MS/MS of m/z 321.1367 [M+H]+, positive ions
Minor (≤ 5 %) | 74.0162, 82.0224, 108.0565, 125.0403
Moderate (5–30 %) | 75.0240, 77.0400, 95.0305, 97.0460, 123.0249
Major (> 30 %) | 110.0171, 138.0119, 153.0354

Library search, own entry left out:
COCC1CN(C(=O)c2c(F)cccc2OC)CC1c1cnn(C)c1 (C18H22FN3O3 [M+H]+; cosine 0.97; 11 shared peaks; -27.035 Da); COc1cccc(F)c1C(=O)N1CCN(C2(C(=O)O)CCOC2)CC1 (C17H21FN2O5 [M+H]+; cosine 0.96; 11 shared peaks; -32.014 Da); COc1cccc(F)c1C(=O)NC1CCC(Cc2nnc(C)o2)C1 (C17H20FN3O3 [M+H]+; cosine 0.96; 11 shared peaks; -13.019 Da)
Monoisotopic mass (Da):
320.1285
Composition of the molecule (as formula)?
C15H17FN4O3
Which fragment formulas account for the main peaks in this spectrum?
153.0354 C8H6FO2+; 125.0403 C7H6FO+; 123.0249 C7H4FO+; 97.0460 C6H6F+; 95.0305 C6H4F+; 82.0224 C5H3F+
Deduced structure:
COc1cccc(F)c1C(=O)NCC1CCC(c2ncn[nH]2)O1
Identify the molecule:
2-fluoro-6-methoxy-N-{[(2R,5S)-5-(1H-1,2,4-triazol-5-yl)oxolan-2-yl]methyl}benzamide
Instrument:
Bruker timsTOF Pro 2
Which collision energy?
60 eV
CCS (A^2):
171.9
